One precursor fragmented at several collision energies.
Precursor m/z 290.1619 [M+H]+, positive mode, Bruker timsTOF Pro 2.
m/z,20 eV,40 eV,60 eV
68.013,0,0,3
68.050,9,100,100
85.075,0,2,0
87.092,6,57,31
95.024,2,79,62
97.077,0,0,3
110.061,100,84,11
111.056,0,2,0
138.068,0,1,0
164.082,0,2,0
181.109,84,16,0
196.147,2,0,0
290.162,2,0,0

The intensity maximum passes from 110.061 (C6H8NO+) at low energy to 68.050 (C4H6N+) at high energy.
1. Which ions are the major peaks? 181.109 C8H13N4O+, 110.061 C6H8NO+, 95.024 C4H3N2O+, 87.092 C4H11N2+, 68.050 C4H6N+
2. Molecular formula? C14H19N5O2
3. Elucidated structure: Cc1noc(C)c1CN1CCN(C(=O)c2cn[nH]c2)CC1
